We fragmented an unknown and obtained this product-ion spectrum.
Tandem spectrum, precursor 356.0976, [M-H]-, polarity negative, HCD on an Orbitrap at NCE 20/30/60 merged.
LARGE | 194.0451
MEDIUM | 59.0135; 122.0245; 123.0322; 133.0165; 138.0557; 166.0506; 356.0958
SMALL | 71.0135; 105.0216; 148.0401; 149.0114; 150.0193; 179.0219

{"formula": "C15H19NO9", "groups": "lactam; alcohol; methoxy; glycoside; benzene ring", "smiles": "COc1ccc2c(c1)OC(OC1OC(CO)C(O)C(O)C1O)C(=O)N2", "name": "(2S,3R,4S,5S,6R)-2-[[(2R)-3-hydroxy-7-methoxy-2H-1,4-benzoxazin-2-yl]oxy]-6-(hydroxymethyl)oxane-3,4,5-triol"}
